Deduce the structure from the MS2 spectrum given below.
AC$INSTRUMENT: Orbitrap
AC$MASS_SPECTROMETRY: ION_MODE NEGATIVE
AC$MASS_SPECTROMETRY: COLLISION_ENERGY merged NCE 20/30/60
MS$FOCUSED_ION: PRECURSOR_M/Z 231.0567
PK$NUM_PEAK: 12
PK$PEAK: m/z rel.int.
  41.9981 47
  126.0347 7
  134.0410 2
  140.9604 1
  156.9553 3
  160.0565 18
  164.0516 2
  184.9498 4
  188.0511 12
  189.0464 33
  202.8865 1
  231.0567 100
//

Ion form [M-H]-; neutral M computed as 231.0567 + 1.0073 = 232.0640.
Filtering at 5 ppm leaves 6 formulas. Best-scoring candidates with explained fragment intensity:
C15H8N2O +1.4 ppm, 42%
C7H9F5N2O +2.0 ppm, 36%
C12H9FN2O2 -3.6 ppm, 92%
C7H12N4O3S +4.2 ppm, 62%
Note: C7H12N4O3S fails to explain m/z 160.0565, but C12H9FN2O2 accounts for it as C10H7FN-.
We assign C12H9FN2O2, which fits the MS/MS peaks best (-3.6 ppm; RDBE = 9).
Annotated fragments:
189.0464 C10H6FN2O-, loss of C2H2O
188.0511 C11H7FNO-, loss of isocyanic acid (CHNO)
160.0565 C10H7FN-, loss of C2HNO2
126.0347 C9H4N-, loss of C3H4FNO2
41.9981 CNO-, loss of C11H8FNO; cyanate
Compound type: Indoles
Spectrum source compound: O=C1CC(c2c[nH]c3ccc(F)cc23)C(=O)N1, C12H9FN2O2.
